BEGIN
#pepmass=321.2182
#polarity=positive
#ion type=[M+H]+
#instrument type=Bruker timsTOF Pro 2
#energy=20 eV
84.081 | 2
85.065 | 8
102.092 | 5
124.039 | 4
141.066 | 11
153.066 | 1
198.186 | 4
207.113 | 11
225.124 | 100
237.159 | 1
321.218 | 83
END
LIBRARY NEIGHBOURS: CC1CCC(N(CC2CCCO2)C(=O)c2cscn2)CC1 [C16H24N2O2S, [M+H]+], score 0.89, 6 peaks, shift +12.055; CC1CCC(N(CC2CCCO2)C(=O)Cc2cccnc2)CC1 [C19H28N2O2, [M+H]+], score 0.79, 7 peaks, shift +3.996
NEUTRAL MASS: 320.2100
CANDIDATE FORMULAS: C17H33ClO3 (-2.8 ppm), C18H28N2O3 (+2.9 ppm), C16H25FN6 (-4.8 ppm), C18H31ClF2 (+8.4 ppm), C23H28O (-9.7 ppm); 15 CHNOPSFCl formulas within 10 ppm
FORMULA: C18H28N2O3
FRAGMENTS: 225.124 C11H17N2O3+; 207.113 C11H15N2O2+; 141.066 C6H9N2O2+
SMILES: Cc1cc(CC(=O)N(CC2CCCO2)C2CCC(C)CC2)no1
